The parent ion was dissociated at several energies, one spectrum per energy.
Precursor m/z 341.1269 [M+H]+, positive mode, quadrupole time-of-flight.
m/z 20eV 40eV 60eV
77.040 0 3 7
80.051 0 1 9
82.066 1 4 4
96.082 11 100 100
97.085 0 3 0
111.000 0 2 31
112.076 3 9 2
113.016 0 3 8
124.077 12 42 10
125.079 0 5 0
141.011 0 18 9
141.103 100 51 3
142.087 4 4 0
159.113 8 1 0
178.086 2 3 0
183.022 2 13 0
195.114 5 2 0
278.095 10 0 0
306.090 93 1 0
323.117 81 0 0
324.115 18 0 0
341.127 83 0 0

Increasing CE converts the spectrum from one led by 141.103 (C7H13N2O+) to one led by 96.082 (C6H10N+).
fragments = 323.117 C16H20ClN2O3+; 306.090 C16H17ClNO3+; 278.095 C15H17ClNO2+; 141.103 C7H13N2O+; 141.011 C7H6ClO+; 124.077 C7H10NO+; 111.000 C6H4Cl+; 96.082 C6H10N+
formula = C16H21ClN2O4
smiles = NC(=O)CC1(O)CCCN(C(=O)CCOc2ccc(Cl)cc2)C1
name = 2-{1-[3-(4-chlorophenoxy)propanoyl]-3-hydroxypiperidin-3-yl}acetamide
